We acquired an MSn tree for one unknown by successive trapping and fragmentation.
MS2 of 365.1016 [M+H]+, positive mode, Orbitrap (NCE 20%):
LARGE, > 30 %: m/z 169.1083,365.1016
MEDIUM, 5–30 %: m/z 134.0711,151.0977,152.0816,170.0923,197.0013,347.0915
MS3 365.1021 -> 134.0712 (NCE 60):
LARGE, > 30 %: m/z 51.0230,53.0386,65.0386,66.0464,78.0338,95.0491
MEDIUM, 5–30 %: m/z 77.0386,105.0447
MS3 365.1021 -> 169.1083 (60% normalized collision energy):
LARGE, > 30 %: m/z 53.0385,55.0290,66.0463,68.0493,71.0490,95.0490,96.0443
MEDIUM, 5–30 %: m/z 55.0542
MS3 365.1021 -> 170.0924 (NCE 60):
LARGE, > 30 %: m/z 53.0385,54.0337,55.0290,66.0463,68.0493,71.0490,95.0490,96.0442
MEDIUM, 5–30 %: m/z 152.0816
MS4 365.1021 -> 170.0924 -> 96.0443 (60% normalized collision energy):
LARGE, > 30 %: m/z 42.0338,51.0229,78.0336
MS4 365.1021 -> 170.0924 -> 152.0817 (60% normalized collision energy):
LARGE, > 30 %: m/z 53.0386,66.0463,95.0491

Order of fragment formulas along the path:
C14H17N6O4S+ -(C7H9N3O4S)-> C7H8N3+
C14H17N6O4S+ -(C7H4N2O3S)-> C7H13N4O+
Question: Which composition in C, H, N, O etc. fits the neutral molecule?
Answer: C14H16N6O4S
Question: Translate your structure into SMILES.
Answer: c1(C2CCCO2)n[nH]c(CNS(=O)(=O)c2ccc3[nH]c(=O)[nH]c3c2)n1
